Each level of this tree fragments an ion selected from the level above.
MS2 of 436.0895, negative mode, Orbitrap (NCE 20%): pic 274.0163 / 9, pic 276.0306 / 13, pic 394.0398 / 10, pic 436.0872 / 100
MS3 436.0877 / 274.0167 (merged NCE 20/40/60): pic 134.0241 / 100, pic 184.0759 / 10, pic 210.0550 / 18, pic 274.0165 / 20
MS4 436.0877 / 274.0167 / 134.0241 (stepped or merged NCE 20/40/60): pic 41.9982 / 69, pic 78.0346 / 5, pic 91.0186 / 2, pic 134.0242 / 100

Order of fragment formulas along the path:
C20H22NO6S2-, minus C7H14O2S gives C13H8NO4S-, minus C6H4O2S gives C7H4NO2-
ADDUCT: [M-H]-
FORMULA: C20H23NO6S2
SMILES: c1(OC(C)C)ccccc1NC(=O)c1ccc(S(=O)(=O)C2CCS(=O)(=O)C2)cc1
